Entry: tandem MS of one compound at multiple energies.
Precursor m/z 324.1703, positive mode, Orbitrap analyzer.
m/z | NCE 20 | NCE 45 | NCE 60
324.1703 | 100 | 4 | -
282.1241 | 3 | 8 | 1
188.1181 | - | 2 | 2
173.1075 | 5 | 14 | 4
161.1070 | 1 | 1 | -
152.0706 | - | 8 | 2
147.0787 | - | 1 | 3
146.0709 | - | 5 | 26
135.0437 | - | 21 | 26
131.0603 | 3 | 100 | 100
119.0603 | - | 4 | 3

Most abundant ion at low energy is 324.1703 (C19H22N3O2+); at high energy it is 131.0603 (C8H7N2+).
{"adduct": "[M+H]+", "fragments": "173.1075 C11H13N2+; 146.0709 C8H8N3+; 135.0437 C8H7O2+; 131.0603 C8H7N2+", "formula": "C19H21N3O2", "name": "2-METHOXY-N-{[1-(PROPAN-2-YL)-1H-1,3-BENZODIAZOL-5-YL]METHYL}BENZAMIDE", "smiles": "n1cn(C(C)C)c2ccc(CNC(=O)c3ccccc3OC)cc12"}
